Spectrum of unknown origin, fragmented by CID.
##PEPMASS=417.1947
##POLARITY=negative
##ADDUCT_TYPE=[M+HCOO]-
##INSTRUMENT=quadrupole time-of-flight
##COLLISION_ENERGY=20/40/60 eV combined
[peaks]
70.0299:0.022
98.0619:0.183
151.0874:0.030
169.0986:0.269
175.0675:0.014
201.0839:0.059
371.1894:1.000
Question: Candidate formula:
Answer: C20H25FN4O2
Question: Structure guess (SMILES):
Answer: Cc1c(C(C)NC(=O)CCNC(=O)C2CC2C)cnn1-c1ccc(F)cc1
